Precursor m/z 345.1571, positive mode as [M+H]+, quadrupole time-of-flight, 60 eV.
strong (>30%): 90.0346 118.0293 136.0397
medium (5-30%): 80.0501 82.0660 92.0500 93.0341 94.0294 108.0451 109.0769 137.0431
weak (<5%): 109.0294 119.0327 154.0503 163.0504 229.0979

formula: C17H20N4O4
groups: carboxylic acid; amide; pyridine
smiles: CCc1nc(C2(NC(=O)c3ccc(C(=O)O)c(C)n3)CCCC2)no1
